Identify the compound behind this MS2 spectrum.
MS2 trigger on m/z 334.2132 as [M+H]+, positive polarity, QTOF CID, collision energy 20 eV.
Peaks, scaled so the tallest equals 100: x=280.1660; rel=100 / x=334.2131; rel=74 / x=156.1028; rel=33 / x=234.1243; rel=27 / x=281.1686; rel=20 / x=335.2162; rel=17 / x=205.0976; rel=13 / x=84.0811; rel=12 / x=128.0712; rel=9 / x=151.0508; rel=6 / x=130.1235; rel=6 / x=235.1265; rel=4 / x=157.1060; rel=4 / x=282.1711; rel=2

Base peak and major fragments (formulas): 280.1660 C14H22N3O3+, 234.1243 C12H16N3O2+, 205.0976 C11H13N2O2+, 156.1028 C8H14NO2+, 84.0811 C5H10N+. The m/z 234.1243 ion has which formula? C12H16N3O2+. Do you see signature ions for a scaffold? 84.0811 = tetrahydropyridinium (piperidine type). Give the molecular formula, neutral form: C18H27N3O3. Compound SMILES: CCOC1CCN(C(=O)NCc2ccnc(OCC3CC3)c2)CC1. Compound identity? N-{[2-(cyclopropylmethoxy)pyridin-4-yl]methyl}-4-ethoxypiperidine-1-carboxamide.
